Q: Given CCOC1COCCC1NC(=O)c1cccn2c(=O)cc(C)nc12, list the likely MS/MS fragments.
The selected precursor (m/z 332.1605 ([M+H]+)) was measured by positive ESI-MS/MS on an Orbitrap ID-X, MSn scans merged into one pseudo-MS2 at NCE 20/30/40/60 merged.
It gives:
55.0543 [21]
63.0229 [8]
76.0181 [9]
80.0494 [5]
83.0491 [100]
90.0338 [42]
93.0447 [5]
103.0290 [8]
104.0494 [7]
108.0444 [10]
121.0396 [11]
131.0604 [35]
144.0557 [23]
163.0503 [8]
186.0663 [32]
187.0503 [36]
204.0770 [30]
205.0609 [68]
286.1188 [70]
332.1608 [88]
